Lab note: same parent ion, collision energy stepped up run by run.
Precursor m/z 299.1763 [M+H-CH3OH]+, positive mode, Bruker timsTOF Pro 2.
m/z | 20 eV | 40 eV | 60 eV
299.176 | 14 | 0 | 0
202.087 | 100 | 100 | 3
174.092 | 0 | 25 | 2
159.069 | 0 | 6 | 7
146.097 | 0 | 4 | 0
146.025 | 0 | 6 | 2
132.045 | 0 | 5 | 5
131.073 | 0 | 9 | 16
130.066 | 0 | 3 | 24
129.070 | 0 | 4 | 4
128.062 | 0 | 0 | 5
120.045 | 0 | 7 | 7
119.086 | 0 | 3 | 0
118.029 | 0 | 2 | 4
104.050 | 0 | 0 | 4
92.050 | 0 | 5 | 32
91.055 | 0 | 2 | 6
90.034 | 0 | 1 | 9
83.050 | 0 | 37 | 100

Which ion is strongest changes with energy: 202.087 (C12H12NO2+) at the low end, 83.050 (C5H7O+) at the high end.
Which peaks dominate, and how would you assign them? 202.087 C12H12NO2+, 174.092 C11H12NO+, 131.073 C9H9N+, 130.066 C9H8N+, 92.050 C6H6N+, 83.050 C5H7O+. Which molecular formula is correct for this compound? C19H26N2O3. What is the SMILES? COC(C)(CNC(=O)c1cccc(NC(=O)C2CC2C)c1)C1CC1.
